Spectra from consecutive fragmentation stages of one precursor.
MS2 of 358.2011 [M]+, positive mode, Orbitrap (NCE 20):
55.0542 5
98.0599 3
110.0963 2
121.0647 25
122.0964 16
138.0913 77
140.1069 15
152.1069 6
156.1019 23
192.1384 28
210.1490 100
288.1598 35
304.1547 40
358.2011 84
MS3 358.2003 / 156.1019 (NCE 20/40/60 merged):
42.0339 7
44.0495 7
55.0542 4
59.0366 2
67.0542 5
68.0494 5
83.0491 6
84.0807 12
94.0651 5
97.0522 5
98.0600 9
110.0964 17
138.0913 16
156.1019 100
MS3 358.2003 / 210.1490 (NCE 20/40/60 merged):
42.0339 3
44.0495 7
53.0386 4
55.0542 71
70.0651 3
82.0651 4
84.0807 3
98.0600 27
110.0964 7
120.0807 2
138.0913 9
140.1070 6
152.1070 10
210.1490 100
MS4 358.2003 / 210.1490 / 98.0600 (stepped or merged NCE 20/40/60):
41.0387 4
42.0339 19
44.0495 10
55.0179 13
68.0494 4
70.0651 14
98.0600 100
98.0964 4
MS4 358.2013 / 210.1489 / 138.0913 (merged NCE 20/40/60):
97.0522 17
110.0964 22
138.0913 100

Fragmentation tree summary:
C21H28NO4+, minus C13H14O2 gives C8H14NO2+
C21H28NO4+, minus C9H8O2 gives C12H20NO2+, minus C7H12O gives C5H8NO+
C21H28NO4+, minus C9H8O2 gives C12H20NO2+, minus C4H8O gives C8H12NO+
Question: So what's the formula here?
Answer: C21H28NO4+
Question: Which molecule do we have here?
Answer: cimetropium
Question: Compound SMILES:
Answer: C[N+]1(CC2CC2)C2CC(OC(=O)C(CO)c3ccccc3)CC1C1OC12
